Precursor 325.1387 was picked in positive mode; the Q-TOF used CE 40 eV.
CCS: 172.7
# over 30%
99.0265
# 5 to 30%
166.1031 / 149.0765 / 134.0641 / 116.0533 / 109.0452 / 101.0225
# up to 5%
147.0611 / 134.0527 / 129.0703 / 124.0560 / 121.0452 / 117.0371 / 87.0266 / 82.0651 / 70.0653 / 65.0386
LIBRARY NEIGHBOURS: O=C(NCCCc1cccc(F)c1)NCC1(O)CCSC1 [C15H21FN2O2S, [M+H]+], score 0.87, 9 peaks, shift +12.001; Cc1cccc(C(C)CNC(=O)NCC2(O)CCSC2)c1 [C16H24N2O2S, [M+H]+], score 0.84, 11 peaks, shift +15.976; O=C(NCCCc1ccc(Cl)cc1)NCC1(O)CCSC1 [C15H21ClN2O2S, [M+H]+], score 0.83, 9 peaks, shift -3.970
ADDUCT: [M+H]+
NEUTRAL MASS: 324.1308
FORMULA: C16H21FN2O2S
FRAGMENTS: 166.1031 C10H13FN+; 149.0765 C10H10F+; 134.0641 C5H12NOS+; 116.0533 C5H10NS+; 109.0452 C7H6F+; 99.0265 C5H7S+; 82.0651 C5H8N+
DIAGNOSTIC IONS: 109.0452 = fluorobenzyl
SMILES: O=C(NCC1(O)CCSC1)NCC1(c2ccccc2F)CC1
